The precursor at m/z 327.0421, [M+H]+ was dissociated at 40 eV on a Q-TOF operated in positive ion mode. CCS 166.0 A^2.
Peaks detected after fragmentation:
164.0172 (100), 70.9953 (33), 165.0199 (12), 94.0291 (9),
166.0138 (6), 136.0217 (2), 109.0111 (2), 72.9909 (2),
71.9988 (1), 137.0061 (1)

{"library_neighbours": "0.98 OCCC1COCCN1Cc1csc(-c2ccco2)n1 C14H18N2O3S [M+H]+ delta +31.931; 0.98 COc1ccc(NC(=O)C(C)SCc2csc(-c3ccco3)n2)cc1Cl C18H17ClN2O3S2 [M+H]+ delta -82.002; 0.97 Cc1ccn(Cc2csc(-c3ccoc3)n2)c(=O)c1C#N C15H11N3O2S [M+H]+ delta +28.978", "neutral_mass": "326.0337", "formula": "C14H9F3N2O2S", "fragments": "94.0291 C5H4NO+", "rdbe": "10", "groups": "pyridine; furan; thiazole; trifluoromethyl", "smiles": "c1cocc1-c1nc(Cn2cc(C(F)(F)F)ccc2=O)cs1"}
